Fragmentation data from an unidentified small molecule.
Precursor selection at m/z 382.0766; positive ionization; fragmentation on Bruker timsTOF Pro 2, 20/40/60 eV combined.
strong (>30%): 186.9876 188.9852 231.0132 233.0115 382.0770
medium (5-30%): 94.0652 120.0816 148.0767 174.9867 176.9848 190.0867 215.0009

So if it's [M+H]+, the molecule itself is 382.0766 - 1.0073 = 381.0693 Da.
Allowing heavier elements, C16H20BrN3O3 fits at +1.4 ppm (RDBE 8).
Fragment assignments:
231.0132 C8H12BrN2O+, loss of C8H9NO2
190.0867 C11H12NO2+, loss of C5H9BrN2O
186.9876 C6H8BrN2+, loss of C10H13NO3
148.0767 C9H10NO+, loss of C7H11BrN2O2
120.0816 C8H10N+, loss of C8H11BrN2O3
Match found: C16H20BrN3O3 / CC(=O)Nc1ccc(OCC(O)Cn2nc(C)c(Br)c2C)cc1
